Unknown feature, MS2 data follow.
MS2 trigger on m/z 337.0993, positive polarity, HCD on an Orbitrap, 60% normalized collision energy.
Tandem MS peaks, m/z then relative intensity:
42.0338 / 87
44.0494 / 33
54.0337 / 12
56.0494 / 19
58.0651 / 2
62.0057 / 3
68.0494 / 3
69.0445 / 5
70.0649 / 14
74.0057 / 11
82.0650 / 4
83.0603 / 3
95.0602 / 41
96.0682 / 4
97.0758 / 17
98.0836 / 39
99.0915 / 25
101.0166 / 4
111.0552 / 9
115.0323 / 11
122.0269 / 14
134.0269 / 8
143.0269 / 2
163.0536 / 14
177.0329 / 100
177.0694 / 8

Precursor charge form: [M+H]+. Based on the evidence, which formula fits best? C11H20N4O4S2. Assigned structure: Cc1nc(S(=O)(=O)N2CCCN(S(C)(=O)=O)CC2)cn1C.
